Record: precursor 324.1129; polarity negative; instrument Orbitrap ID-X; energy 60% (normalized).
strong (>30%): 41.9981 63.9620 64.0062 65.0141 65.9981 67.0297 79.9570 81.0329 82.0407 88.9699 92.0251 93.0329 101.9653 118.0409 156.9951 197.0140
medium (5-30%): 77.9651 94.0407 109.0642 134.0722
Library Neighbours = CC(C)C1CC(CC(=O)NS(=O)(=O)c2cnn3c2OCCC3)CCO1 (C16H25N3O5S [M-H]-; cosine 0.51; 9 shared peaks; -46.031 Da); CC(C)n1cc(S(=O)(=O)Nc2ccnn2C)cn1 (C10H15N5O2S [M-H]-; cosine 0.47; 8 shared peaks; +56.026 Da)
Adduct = [M-H]-
Formula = C13H19N5O3S
Precursor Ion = C13H18N5O3S-
Name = N-(1-ethyl-1H-pyrazol-5-yl)-6,6-dimethyl-5H,6H,7H-pyrazolo[3,2-b][1,3]oxazine-3-sulfonamide
Smiles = CCn1nccc1NS(=O)(=O)c1cnn2c1OCC(C)(C)C2
